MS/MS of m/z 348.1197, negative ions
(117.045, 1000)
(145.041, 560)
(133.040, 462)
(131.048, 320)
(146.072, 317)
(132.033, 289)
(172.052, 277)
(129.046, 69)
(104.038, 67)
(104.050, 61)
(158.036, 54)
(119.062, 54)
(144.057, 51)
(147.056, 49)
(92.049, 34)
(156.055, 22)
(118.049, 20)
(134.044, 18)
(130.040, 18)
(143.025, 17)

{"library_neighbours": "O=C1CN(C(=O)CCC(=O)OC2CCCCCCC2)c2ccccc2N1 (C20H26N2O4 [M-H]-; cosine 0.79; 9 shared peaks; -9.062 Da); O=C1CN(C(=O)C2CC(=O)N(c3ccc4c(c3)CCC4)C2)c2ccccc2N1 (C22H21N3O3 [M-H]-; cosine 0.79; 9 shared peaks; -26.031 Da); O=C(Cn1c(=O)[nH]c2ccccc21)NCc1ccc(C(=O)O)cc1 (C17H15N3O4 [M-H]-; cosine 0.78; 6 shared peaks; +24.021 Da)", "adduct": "[M-H]-", "formula": "C17H15N7O2", "smiles": "Cc1ccc(NC(=O)Cn2c(=O)[nH]c3ccccc32)cc1-n1cnnn1", "name": "N-[4-methyl-3-(1H-1,2,3,4-tetrazol-1-yl)phenyl]-2-(2-oxo-2,3-dihydro-1H-1,3-benzodiazol-1-yl)acetamide", "instrument": "Bruker timsTOF Pro 2", "collision_energy": "60 eV", "ccs": "186.5"}
